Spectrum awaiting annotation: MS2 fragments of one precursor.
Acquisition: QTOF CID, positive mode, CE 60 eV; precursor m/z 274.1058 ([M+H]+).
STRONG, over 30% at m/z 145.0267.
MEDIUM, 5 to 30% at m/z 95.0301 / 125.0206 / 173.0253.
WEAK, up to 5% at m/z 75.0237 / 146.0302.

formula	C13H14F3NO2
smiles	O=C(c1cccc(C(F)(F)F)c1)N1CCC(O)CC1
